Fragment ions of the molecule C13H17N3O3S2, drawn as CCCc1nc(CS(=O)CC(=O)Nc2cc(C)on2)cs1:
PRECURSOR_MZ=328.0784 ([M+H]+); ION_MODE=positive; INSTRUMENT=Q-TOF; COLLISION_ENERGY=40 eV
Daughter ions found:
# above 30% of base peak
140.0534 [C7H10NS+]; 141.0614 [C7H11NS+]
# 5-30%
70.9965; 112.0223 [C5H6NS+]; 125.0303 [C6H7NS+]; 137.0354 [C6H5N2O2+]
# below 5%
84.0454 [C4H6NO+]
